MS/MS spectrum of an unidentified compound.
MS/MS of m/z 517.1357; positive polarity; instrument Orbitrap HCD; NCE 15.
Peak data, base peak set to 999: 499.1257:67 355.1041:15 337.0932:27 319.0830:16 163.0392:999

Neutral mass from [M+H]+: 517.1357 - 1.0073 = 516.1284 Da.
5 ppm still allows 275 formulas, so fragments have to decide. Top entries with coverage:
C32H18F2N2O3 -0.2 ppm, 100%
C25H28Cl2F2O5 +0.5 ppm, 100%
C26H20N4O8 +0.6 ppm, 100%
C25H24O12 +3.2 ppm, 100%
Equal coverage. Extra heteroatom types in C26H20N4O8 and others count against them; C25H24O12 stands (+3.2 ppm, RDBE 14).
Fragment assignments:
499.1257 C25H23O11+, loss of water (H2O)
163.0392 C9H7O3+, loss of C16H18O9; caffeoyl acylium
Natural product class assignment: Shikimates and Phenylpropanoids; Phenylpropanoids (C6-C3)
It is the C25H24O12 compound drawn as O=C(C=Cc1ccc(O)c(O)c1)OC1CC(O)(C(=O)O)CC(O)C1OC(=O)C=Cc1ccc(O)c(O)c1.
